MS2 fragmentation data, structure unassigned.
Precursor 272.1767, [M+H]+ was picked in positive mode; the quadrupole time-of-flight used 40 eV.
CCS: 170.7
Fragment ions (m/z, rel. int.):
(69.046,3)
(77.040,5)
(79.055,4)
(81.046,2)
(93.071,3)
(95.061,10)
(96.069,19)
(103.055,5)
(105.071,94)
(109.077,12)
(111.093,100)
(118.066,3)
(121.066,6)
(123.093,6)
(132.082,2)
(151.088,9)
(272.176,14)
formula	C16H21N3O
smiles	c1cn(CC(=O)NCc2cccc(C)c2)c(C(C)C)n1
